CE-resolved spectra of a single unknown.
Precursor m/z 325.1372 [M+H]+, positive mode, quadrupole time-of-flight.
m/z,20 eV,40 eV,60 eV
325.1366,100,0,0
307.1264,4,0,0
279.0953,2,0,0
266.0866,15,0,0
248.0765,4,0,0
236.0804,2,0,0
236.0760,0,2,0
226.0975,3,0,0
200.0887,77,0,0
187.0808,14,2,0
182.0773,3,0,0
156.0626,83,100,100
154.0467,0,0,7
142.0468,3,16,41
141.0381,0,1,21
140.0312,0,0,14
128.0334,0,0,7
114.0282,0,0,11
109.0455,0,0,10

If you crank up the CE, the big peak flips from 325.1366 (C16H19F2N2O3+) to 156.0626 (C8H8F2N+).
Molecular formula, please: C16H18F2N2O3. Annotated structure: N(CCCO)(Cc1noc2c1COCC2)c1ccc(F)c(F)c1. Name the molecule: 3-[(3,4-difluorophenyl)({4H,6H,7H-pyrano[3,4-d][1,2]oxazol-3-yl}methyl)amino]propan-1-ol.
